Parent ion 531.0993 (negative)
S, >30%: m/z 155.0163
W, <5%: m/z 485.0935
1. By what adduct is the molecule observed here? [M+HCOO]-
2. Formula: C24H23ClN2O5S
3. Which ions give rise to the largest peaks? 485.0935 C24H22ClN2O5S-
4. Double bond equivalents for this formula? 14
5. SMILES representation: Cc1ccc(S(=O)(=O)N(CC(=O)Nc2ccc3c(c2)OCCO3)Cc2ccc(Cl)cc2)cc1
6. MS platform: Orbitrap ID-X
7. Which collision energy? 15% (normalized)
